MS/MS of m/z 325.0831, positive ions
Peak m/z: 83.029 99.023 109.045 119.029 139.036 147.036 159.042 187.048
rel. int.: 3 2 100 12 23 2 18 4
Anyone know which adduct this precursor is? [M+H]+
Molecular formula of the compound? C12H15F3N2O3S
Major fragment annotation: 159.042 C8H6F3+; 139.036 C8H5F2+; 119.029 C8H4F+
Candidate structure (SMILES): CNC(=O)CCNS(=O)(=O)c1ccc(CC(F)(F)F)cc1
MS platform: Bruker timsTOF Pro 2
Collision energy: 60 eV
CCS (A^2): 171.3
